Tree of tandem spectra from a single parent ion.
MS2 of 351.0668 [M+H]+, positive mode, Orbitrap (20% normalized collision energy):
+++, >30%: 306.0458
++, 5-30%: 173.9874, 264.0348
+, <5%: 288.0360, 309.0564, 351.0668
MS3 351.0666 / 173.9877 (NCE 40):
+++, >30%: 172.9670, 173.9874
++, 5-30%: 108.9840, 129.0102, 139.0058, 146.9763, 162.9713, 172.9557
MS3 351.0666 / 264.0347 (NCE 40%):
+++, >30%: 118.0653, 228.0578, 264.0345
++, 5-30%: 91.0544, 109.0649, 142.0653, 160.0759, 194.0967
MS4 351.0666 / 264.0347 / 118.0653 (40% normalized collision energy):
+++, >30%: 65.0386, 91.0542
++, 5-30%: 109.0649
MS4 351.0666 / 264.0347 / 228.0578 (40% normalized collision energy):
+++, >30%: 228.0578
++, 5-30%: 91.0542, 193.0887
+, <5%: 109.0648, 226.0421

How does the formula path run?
C17H17Cl2N2O2+, minus C10H11NO2 gives C7H6Cl2N+
C17H17Cl2N2O2+, minus C3H5NO2 gives C14H12Cl2N+, minus C6H4Cl2 gives C8H8N+
C17H17Cl2N2O2+, minus C3H5NO2 gives C14H12Cl2N+, minus ClH gives C14H11ClN+
Question: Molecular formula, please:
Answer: C17H16Cl2N2O2
Question: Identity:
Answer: loviride
Question: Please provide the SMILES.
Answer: NC(=O)C(Nc1cc(C)ccc1C(C)=O)c1c(Cl)cccc1Cl
